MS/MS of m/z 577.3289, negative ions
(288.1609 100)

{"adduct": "[2M-H]-", "neutral_mass": "289.1678", "formula": "C17H23NO3", "fragments": "288.1609 C17H22NO3-", "groups": "carboxylic acid, amide, benzene ring, piperidine", "smiles": "Cc1cc(C)cc(CCC(=O)N2CCCC(C(=O)O)C2)c1", "instrument": "Bruker timsTOF Pro 2", "collision_energy": "20 eV", "ccs": "240.3"}
